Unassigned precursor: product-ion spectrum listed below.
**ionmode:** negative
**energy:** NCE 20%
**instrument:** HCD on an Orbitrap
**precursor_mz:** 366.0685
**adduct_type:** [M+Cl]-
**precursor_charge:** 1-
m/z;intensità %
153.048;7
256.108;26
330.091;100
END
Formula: C16H17N3O3S
Smiles: COC(=O)c1cccc(NC(=O)CSc2cc(C)nc(C)n2)c1
